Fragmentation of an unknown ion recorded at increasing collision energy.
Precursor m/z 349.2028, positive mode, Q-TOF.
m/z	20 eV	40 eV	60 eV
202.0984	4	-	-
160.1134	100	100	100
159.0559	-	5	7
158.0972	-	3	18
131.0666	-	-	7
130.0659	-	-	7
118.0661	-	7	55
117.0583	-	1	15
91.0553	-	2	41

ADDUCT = [M+H]+
FRAGMENTS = 160.1134 C11H14N+, 158.0972 C11H12N+, 118.0661 C8H8N+, 117.0583 C8H7N+, 91.0553 C7H7+
FORMULA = C21H24N4O
SMILES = Cc1ccn2cc(C(=O)N(C)Cc3ccccc3N3CCCC3)nc2c1
